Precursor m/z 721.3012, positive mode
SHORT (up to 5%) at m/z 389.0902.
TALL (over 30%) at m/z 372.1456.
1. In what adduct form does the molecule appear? [2M+Na]+
2. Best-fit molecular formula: C18H24ClN3O2
3. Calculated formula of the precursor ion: C36H48Cl2N6NaO4+
4. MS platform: Bruker timsTOF Pro 2
5. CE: 40 eV
6. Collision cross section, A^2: 258.9
